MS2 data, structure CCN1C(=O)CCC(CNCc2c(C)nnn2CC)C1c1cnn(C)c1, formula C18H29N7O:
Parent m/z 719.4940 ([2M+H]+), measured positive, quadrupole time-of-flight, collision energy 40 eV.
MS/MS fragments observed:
        mz         RA      label
  360.2513         21 C18H30N7O+
  220.1442          8 C12H18N3O+
  208.1461         10 C11H18N3O+
  153.1141        100   C7H13N4+
Collision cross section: 269.6
